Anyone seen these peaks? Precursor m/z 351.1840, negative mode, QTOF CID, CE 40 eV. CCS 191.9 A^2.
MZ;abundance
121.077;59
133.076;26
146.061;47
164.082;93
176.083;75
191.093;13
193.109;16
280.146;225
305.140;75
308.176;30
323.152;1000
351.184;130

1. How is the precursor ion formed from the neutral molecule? [M-H]-
2. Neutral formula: C20H24N4O2
3. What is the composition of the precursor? C20H23N4O2-
4. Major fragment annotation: 323.152 C18H19N4O2-, 305.140 C18H17N4O-, 280.146 C17H18N3O-, 176.083 C9H10N3O-, 164.082 C8H10N3O-
5. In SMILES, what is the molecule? NC(=O)c1c[nH]nc1C1CCCN(C(=O)c2ccc(C3CCC3)cc2)C1
